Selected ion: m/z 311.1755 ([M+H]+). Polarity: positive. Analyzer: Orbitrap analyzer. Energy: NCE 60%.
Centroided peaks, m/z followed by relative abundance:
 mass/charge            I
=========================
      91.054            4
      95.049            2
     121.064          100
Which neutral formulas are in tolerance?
C19H22N2O2 (+0.3 ppm), C9H20F2N8O2 (+1.6 ppm), C12H22N8S (-1.9 ppm), C13H28Cl2N4 (-2.8 ppm), C16H23FN2O3 (-3.4 ppm); 12 CHNOPSFCl formulas within 5 ppm
Which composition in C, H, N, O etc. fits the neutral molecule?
C19H22N2O2
Which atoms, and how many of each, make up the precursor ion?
C19H23N2O2+
Fragment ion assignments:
121.064 C8H9O+, 91.054 C7H7+
Single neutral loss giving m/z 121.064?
C11H14N2O
Resolved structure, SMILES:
COc1ccc(CN2CC3CC(C2)c2cccc(=O)n2C3)cc1
